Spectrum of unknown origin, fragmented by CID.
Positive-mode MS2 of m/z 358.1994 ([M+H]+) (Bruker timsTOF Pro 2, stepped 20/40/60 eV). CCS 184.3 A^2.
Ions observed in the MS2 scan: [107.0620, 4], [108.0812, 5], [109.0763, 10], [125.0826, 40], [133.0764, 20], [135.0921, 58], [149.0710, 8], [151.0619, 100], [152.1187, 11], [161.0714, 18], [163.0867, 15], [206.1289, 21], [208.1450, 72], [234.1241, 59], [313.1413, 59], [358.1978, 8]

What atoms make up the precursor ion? C17H24N7O2+. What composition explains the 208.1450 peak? C11H18N3O+. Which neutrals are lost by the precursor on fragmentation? C2H7N (dimethylamine or ethylamine) to 313.1413. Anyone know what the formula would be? C17H23N7O2. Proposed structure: CCN1C(=O)CC(C(=O)Nc2nncn2C2CC2)C1c1cnn(C)c1C.
